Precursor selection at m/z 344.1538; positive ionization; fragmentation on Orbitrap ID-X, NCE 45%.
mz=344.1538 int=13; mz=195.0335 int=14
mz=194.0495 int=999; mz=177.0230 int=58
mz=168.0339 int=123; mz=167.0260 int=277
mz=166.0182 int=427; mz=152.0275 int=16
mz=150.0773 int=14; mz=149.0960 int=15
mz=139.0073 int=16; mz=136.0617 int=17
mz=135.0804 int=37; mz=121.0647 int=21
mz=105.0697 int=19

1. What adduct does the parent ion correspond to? [M+H]+
2. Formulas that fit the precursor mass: C13H26FNO6S (+0.1 ppm), C17H21N5OS (-0.5 ppm), C17H27ClNO2P (-0.8 ppm), C12H16F3N9 (-4.5 ppm); 23 CHNOPSFCl formulas within 5 ppm
3. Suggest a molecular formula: C17H21N5OS
4. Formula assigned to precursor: C17H22N5OS+
5. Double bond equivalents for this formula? 10
6. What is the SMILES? Cc1ccc(C(C)C)c(OCCSc2nc3ncnc(N)c3[nH]2)c1
